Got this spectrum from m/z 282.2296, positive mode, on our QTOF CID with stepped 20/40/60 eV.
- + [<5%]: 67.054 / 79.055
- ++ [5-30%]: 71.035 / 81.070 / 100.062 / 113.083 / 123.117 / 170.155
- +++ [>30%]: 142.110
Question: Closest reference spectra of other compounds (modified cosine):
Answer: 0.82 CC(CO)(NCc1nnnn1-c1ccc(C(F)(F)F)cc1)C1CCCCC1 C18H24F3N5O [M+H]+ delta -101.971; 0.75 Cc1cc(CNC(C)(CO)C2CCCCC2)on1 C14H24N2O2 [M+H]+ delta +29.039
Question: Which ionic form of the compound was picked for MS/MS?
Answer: [M+H]+
Question: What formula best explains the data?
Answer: C14H27N5O
Question: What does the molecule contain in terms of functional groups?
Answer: alcohol, secondary amine
Question: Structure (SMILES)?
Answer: CCCn1nnnc1CNC(C)(CO)C1CCCCC1
